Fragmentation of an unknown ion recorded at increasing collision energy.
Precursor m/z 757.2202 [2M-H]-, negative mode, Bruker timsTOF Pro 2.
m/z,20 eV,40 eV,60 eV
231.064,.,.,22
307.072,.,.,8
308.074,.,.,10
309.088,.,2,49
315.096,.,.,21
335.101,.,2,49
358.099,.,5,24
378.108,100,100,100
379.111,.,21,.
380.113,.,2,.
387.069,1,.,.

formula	C18H16F3N3O3
smiles	c1(C(F)(F)F)ccc(C2C(=O)NCCN2C(=O)c2cc(C)nc(O)c2)cc1
